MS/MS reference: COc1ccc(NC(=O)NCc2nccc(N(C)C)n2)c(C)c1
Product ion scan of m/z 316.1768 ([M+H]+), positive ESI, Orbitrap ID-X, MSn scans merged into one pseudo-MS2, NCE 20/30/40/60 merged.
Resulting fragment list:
44.0495:107 55.0416:165 56.0494:95 70.0650:209 82.0650:129 83.0603:130 93.0446:148 97.0759:104 124.0868:999 136.0868:189 153.1134:569 179.0927:679
